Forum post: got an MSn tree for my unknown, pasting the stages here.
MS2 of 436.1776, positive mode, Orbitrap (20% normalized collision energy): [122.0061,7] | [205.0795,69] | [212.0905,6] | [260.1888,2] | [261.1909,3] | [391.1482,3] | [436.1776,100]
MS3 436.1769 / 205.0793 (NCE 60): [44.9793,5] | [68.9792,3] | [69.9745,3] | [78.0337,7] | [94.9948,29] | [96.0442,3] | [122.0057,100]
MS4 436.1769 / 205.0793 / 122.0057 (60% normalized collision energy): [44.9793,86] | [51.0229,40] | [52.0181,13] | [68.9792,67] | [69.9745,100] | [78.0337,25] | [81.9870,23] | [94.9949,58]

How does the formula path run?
C21H25F3N5S+, minus C10H12F3N3 gives C11H13N2S+, minus C5H9N gives C6H4NS+
- What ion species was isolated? [M+H]+
- Which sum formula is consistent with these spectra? C21H24F3N5S
- SMILES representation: N#Cc1ccc(CN2CCC(N3CCN(c4cccc(C(F)(F)F)n4)CC3)CC2)s1
